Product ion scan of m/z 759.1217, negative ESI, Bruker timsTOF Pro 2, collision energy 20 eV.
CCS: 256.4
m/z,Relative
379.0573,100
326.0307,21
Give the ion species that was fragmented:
[2M-H]-
What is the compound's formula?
C17H14F2N2O4S
Double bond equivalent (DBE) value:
11
